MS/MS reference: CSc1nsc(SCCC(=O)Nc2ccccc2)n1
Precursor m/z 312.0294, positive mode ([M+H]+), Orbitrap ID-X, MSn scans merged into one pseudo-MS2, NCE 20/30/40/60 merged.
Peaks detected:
# +++ (above 30% of base peak)
55.018,94.065,148.076
# ++ (5-30%)
51.023,77.038,92.049,95.049,106.065,120.044,130.065,218.972
# + (below 5%)
79.054,103.054,105.045,120.081
